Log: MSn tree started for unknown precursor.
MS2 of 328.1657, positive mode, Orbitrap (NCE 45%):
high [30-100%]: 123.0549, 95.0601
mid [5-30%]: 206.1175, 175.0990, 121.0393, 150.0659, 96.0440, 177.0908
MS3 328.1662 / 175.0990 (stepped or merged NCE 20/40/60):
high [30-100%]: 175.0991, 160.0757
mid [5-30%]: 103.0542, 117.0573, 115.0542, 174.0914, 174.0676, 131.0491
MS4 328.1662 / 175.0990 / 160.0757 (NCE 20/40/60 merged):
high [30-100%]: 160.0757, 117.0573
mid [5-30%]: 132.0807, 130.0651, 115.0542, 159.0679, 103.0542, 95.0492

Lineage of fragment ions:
C18H22N3O3+, minus C7H9N2O2 gives C11H13NO+, minus CH3 gives C10H10NO+
1. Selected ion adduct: [M+H]+
2. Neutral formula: C18H21N3O3
3. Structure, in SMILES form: COc1cc2c(cc1OC)CCN(C(=O)c1ccnnc1C)CC2
